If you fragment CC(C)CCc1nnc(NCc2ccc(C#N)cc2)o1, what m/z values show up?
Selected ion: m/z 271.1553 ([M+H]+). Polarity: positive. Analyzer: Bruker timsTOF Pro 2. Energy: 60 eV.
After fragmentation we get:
mz,intensity,formula
80.0506,2,
89.0393,100,C7H5+
90.0344,7,
116.0499,88,C8H6N+
